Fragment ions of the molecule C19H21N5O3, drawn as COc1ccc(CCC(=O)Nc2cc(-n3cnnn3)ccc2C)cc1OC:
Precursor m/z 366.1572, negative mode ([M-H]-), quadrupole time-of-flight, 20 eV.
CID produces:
366.1574 100
338.1524 37
323.1282 13
322.1210 3
311.1403 4
308.1043 8
172.0520 12
160.0879 6
146.0724 24
145.0649 15
135.0455 11
